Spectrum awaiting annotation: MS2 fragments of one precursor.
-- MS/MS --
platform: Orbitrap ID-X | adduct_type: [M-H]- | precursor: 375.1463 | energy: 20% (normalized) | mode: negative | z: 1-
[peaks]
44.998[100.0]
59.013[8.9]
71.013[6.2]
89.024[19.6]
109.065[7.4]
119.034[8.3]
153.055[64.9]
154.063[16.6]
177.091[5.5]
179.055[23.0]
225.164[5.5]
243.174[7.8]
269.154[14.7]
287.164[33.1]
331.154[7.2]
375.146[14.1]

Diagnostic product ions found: 59.013 = acetate or sugar cross-ring ion. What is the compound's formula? C20H24O7. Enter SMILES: CC(=CC=CC1(C)OC(=O)C23CC=C(C(=O)O)CCC2(O)C1CC3)C(=O)O. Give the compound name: Demethoxydeacetoxypseudolaric acid b.
